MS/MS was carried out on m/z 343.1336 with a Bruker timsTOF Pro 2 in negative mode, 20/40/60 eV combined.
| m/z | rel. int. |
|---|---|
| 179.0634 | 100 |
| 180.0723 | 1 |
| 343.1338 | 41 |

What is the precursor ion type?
[M-H]-
Formulas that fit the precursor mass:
C14H30FO2PS2 (0.0 ppm), C23H20O3 (-1.1 ppm), C18H21ClN4O (+1.4 ppm), C11H24N2O10 (-6.4 ppm), C12H28N2O5S2 (-9.0 ppm); 70 CHNOPSFCl formulas within 10 ppm
Chemical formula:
C18H21ClN4O
Write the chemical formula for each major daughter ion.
179.0634 C11H12Cl-
What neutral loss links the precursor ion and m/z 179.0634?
C7H8N4O
Proposed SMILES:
O=C(NCc1nncn1C1CC1)C1(c2cccc(Cl)c2)CCCC1
What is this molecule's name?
1-(3-chlorophenyl)-N-[(4-cyclopropyl-4H-1,2,4-triazol-3-yl)methyl]cyclopentane-1-carboxamide
